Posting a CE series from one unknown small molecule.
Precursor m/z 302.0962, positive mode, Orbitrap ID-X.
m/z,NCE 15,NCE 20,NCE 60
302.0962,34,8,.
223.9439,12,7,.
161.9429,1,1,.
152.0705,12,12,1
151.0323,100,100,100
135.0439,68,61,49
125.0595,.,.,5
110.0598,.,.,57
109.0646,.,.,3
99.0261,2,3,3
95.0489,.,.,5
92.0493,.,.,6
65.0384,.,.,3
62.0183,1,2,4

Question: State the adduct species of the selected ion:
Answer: [M+H]+
Question: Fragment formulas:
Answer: 152.0705 C8H10NO2+, 151.0323 C7H7N2S+, 135.0439 C8H7O2+, 110.0598 C6H8NO+
Question: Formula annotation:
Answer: C15H15N3O2S
Question: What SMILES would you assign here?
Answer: c1cc(OC)ccc1C(=O)NC(=S)Nc1ncccc1C
